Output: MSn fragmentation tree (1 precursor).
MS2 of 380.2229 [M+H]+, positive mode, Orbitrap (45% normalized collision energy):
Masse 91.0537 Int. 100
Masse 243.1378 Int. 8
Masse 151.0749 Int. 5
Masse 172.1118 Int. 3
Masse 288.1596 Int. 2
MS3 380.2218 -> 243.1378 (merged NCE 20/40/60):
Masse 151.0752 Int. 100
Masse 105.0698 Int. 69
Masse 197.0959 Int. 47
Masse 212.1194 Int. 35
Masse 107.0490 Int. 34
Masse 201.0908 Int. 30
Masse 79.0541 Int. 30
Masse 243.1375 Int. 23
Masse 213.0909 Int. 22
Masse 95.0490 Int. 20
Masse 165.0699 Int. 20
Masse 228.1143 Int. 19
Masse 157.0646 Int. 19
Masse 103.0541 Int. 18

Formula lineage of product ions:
C24H30NO3+ -(C8H11NO)-> C16H19O2+
1. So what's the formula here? C24H29NO3
2. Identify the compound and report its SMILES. COc1cc2c(cc1OC)C(=O)C(CC1CCN(Cc3ccccc3)CC1)C2
3. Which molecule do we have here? donepezil
